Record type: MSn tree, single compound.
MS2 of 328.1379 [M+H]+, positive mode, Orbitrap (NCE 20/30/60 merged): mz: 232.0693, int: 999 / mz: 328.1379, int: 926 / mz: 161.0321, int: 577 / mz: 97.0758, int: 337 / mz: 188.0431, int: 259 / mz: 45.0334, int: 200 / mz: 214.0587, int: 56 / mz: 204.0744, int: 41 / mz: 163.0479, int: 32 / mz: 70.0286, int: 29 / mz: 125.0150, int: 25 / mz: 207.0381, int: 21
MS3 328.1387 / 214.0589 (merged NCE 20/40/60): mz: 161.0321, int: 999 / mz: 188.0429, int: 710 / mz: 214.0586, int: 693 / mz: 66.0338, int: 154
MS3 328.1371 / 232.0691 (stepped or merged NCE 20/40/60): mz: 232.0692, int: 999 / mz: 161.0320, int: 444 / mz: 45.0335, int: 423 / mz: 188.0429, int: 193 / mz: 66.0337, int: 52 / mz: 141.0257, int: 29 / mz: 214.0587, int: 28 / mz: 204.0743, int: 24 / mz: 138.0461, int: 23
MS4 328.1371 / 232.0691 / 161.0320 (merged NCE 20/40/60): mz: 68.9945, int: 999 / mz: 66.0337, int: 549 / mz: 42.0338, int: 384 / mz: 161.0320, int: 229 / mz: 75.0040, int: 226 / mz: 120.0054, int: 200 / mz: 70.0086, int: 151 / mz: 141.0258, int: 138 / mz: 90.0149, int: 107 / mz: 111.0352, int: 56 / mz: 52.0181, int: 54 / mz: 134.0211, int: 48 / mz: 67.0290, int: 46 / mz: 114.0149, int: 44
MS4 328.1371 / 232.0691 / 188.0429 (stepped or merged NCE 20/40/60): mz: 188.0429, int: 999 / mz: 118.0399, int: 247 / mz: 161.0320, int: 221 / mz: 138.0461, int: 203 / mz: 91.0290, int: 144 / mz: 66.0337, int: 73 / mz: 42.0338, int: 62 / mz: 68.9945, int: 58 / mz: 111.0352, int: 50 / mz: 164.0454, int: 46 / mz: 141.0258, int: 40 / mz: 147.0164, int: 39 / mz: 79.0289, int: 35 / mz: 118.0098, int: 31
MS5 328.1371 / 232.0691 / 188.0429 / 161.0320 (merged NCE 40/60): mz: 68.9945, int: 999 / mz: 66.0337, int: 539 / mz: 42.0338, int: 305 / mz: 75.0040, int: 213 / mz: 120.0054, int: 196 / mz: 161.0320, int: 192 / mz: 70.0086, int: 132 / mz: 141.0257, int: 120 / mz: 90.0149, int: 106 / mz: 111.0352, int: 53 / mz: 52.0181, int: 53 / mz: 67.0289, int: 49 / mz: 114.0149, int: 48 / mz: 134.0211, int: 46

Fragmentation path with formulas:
C14H17F3N5O+, minus C5H10N2O gives C9H7F3N3+
C14H17F3N5O+, minus C5H8N2 gives C9H9F3N3O+, minus C3H5NO gives C6H4F3N2+
C14H17F3N5O+, minus C5H8N2 gives C9H9F3N3O+, minus C2H4O gives C7H5F3N3+, minus CHN gives C6H4F3N2+
formula: C14H16F3N5O
smiles: Cc1cc(C)n(CCNC(=O)c2cc(C(F)(F)F)nc(C)n2)n1
